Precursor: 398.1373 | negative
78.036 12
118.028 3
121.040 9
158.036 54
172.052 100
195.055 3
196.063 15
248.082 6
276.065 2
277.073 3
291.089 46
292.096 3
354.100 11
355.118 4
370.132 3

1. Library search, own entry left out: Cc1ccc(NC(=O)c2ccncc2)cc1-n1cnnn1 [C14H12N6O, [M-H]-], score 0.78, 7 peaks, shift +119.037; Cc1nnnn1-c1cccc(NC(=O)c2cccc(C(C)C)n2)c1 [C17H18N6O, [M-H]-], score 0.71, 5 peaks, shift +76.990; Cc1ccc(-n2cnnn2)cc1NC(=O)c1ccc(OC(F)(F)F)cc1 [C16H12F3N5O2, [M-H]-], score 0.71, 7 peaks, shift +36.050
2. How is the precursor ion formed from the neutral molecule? [M-H]-
3. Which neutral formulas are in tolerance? C21H17N7O2 (+0.5 ppm), C26H19F2NO (+2.8 ppm), C19H24F2NO4P (+8.7 ppm), C10H22ClF4N7O3 (+9.3 ppm); 124 CHNOPSFCl formulas within 10 ppm
4. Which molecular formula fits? C21H17N7O2
5. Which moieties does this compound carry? amide; benzene ring; pyridine
6. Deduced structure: Cc1nnnn1-c1cccc(NC(=O)c2cccc(NC(=O)c3cccnc3)c2)c1
7. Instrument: Bruker timsTOF Pro 2
8. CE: 40 eV
9. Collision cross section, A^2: 207.1
